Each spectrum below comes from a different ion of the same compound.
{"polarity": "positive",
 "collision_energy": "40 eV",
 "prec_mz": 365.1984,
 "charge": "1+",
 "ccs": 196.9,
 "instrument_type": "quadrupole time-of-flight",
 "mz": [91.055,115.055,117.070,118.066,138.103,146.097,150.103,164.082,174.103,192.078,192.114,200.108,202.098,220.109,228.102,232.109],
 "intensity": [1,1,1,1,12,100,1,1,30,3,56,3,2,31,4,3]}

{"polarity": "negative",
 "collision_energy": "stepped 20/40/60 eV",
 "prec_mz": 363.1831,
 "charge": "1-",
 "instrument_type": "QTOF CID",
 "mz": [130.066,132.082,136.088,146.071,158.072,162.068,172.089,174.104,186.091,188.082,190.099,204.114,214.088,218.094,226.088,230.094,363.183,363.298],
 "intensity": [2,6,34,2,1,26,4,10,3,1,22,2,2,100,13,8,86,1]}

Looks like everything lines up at 364.1911 from 365.1984 as [M+H]+, 364.1904 from 363.1831 as [M-H]- neutral.
1. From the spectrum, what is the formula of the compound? C21H24N4O2
2. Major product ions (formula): from the [M+H]+ precursor, 220.109 C11H14N3O2+, 192.114 C10H14N3O+, 174.103 C10H12N3+, 146.097 C10H12N+, 138.103 C7H12N3+
3. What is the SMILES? Cc1c(C2CC2)n[nH]c1NC(=O)C1CC(=O)N(c2ccc3c(c2)CCC3)C1
